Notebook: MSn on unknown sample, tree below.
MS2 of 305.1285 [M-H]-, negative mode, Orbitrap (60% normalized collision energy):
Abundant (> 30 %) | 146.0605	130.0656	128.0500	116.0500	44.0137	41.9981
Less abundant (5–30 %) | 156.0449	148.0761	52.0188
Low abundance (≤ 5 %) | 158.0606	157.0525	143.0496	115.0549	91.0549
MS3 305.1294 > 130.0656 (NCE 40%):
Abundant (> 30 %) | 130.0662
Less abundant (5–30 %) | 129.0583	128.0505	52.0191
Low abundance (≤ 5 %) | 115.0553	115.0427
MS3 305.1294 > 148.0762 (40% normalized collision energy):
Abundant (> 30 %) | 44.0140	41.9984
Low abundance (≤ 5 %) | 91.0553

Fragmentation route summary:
C19H17N2O2- -(C10H9NO2)-> C9H8N-
C19H17N2O2- -(C10H7NO)-> C9H10NO-
1. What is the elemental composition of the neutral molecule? C19H18N2O2
2. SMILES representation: O=C(Cc1c[nH]c2ccccc12)NC1c2ccccc2CC1O
3. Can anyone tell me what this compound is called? N-[(1R,2S)-2-hydroxy-2,3-dihydro-1H-inden-1-yl]-2-(1H-indol-3-yl)acetamide
